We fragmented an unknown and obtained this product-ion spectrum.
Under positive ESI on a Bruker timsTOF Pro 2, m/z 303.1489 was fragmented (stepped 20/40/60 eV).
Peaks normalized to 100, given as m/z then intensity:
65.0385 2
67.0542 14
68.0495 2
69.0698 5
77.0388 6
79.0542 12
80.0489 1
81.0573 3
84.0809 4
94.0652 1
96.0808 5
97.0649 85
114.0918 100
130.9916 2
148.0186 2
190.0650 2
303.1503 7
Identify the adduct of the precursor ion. [M+H]+
Calculate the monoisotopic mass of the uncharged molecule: 302.1413
Which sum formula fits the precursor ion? C12H23N4O3S+
Candidate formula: C12H22N4O3S
double_bond_equivalents: 4
Enter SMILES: CC(C)n1cc(S(=O)(=O)NC2(CN)CCOCC2)cn1
